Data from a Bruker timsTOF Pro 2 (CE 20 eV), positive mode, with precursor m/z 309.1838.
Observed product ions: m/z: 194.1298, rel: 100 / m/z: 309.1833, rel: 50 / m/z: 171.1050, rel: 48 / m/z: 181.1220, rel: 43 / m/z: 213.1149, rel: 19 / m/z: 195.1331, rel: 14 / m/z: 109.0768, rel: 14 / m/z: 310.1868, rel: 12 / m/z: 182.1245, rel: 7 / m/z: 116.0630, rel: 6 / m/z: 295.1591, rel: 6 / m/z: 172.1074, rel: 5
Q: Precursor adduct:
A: [M+H]+
Q: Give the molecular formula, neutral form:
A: C14H21FN6O
Q: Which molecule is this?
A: 3-(3,5-dimethyl-1H-pyrazol-4-yl)-4-{[1-(2-fluoroethyl)-1H-1,2,4-triazol-5-yl]methyl}morpholine
Q: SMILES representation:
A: Cc1n[nH]c(C)c1C1COCCN1Cc1ncnn1CCF
